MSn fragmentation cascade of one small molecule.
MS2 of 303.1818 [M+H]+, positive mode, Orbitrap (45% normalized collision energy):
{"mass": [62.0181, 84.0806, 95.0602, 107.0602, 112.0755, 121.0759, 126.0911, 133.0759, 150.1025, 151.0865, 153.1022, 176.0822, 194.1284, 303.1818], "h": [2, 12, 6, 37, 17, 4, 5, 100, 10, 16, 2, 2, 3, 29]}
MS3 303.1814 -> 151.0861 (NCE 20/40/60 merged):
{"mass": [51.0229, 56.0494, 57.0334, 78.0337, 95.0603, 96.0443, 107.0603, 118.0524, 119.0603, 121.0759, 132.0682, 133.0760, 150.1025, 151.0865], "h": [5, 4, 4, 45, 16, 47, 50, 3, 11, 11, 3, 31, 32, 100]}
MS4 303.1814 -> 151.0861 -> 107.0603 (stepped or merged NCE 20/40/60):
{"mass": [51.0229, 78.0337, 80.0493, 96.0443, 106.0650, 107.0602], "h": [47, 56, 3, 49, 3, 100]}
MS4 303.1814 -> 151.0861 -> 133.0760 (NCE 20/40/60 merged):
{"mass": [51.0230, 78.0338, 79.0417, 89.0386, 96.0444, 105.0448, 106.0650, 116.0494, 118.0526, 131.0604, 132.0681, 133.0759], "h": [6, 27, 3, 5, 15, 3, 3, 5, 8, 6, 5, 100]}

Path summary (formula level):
C16H23N4O2+ -(C8H12N2O)-> C8H11N2O+ -(C2H4O)-> C6H7N2+
C16H23N4O2+ -(C8H12N2O)-> C8H11N2O+ -(H2O)-> C8H9N2+
What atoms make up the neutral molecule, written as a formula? C16H22N4O2
Identify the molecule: 1-acetyl-N-[1-(pyridin-2-yl)azetidin-3-yl]piperidine-4-carboxamide
Structure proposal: CC(=O)N1CCC(C(=O)NC2CN(c3ccccn3)C2)CC1
